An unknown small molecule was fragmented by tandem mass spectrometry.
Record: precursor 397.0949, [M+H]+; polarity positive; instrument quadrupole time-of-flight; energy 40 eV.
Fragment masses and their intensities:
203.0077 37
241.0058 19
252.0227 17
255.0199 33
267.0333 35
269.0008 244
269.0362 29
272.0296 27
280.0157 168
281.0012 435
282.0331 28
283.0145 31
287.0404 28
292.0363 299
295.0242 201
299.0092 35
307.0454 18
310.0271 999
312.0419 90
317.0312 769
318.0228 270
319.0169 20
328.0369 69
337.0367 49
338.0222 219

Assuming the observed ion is [M+H]+, M is 397.0949 - 1.0073 = 396.0876 Da.
Elemental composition C17H15F3N4O2S (+2.1 ppm, RDBE 11), picked from 211 formulas within 10 ppm.
Can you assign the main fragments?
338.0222 C14H7F3N3O2S+, loss of C3H9N
337.0367 C14H8F3N4OS+, loss of C3H8O
312.0419 C13H9F3N3OS+, loss of C4H7NO
310.0271 C13H7F3N3OS+, loss of C4H9NO
281.0012 C12H4F3N2OS+, loss of C5H12N2O
280.0157 C12H5F3N3S+, loss of C5H11NO2
267.0333 C13H7N4OS+, loss of C4H9F3O
It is 2-{7-oxo-3-[3-(trifluoromethyl)phenyl]-6H,7H-[1,2]thiazolo[4,5-d]pyrimidin-5-yl}-N-(propan-2-yl)acetamide, C17H15F3N4O2S; SMILES string CC(C)NC(=O)Cc1nc2c(-c3cccc(C(F)(F)F)c3)nsc2c(=O)[nH]1.
